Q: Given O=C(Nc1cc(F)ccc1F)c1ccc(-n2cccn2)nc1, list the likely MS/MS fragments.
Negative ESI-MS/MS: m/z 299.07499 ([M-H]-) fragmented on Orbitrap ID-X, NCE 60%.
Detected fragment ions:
peaks <- data.frame(mz_values = c(41.99796, 67.02950, 89.00256, 109.00875, 136.01952, 142.04028, 144.05571, 154.00993, 201.04576, 208.05058, 211.03018, 225.04572, 228.05690, 252.05673, 259.06146),
  intensity_values = c(7, 100, 21, 24, 18, 14, 9, 9, 13, 13, 10, 8, 13, 60, 24),
  ion = c("CNO-", "C3H3N2-", "C6HO-", NA, NA, "C8H4N3-", "C8H6N3-", NA, NA, NA, NA, NA, NA, NA, "C15H7N4O-"))
